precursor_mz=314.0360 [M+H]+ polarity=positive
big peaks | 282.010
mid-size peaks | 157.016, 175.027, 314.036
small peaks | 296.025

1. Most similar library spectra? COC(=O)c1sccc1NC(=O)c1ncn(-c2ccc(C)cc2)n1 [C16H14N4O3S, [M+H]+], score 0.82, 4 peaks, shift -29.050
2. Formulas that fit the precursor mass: C12H12ClN3O3S (-0.2 ppm), C7H15ClF2NO6P (-2.0 ppm), C20H8ClNO (-2.3 ppm), C6H15F3N3O2PS2 (-2.6 ppm); 39 CHNOPSFCl formulas within 5 ppm
3. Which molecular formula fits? C12H12ClN3O3S
4. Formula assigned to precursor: C12H13ClN3O3S+
5. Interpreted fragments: 296.025 C12H11ClN3O2S+, 282.010 C11H9ClN3O2S+, 157.016 C6H6ClN2O+
6. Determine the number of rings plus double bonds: 8
7. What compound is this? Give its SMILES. CCn1cc(Cl)c(C(=O)Nc2ccsc2C(=O)OC)n1
8. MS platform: Orbitrap ID-X
9. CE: NCE 15
